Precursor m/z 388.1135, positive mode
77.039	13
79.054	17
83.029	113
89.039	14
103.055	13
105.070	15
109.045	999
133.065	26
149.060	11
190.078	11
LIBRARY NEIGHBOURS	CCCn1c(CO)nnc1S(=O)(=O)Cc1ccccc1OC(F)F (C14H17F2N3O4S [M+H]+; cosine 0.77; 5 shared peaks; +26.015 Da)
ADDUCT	[M+H]+
NEUTRAL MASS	387.1053
FORMULA	C19H18FN3O3S
FRAGMENTS	109.045 C7H6F+
DIAGNOSTIC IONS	109.045 = fluorobenzyl
NAME	N-{1-[(4-fluorophenyl)methyl]-1H-pyrazol-5-yl}-2-methyl-2,3-dihydro-1-benzofuran-5-sulfonamide
SMILES	CC1Cc2cc(S(=O)(=O)Nc3ccnn3Cc3ccc(F)cc3)ccc2O1
INSTRUMENT	Bruker timsTOF Pro 2
COLLISION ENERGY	60 eV
CCS	192.9
